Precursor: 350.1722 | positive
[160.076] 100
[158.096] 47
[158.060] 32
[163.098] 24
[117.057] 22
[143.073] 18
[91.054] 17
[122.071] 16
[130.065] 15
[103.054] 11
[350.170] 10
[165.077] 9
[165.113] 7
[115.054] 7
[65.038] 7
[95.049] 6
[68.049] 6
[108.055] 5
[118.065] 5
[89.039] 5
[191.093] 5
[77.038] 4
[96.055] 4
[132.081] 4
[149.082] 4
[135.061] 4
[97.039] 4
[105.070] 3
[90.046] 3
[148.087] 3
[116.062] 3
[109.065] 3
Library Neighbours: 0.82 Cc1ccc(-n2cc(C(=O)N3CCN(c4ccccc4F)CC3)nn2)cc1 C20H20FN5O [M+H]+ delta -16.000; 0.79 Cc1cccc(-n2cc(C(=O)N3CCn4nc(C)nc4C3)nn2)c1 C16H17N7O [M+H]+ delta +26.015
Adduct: [M+H]+
Candidate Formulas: C14H24FN3O6 (0.0 ppm), C18H19N7O (-0.5 ppm), C20H22F3NO (-1.2 ppm); 23 CHNOPSFCl formulas within 5 ppm
Formula: C18H19N7O
Precursor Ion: C18H20N7O+
Fragments: 165.113 C8H13N4+; 165.077 C7H9N4O+; 163.098 C8H11N4+; 122.071 C6H8N3+; 91.054 C7H7+
Groups: amide, benzene ring, piperazine, pyrimidine
Smiles: Cc1ccc(-n2cc(C(=O)N3CCN(c4ncccn4)CC3)nn2)cc1
Instrument: Orbitrap ID-X, MSn scans merged into one pseudo-MS2
Collision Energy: NCE 20/30/40/60 merged
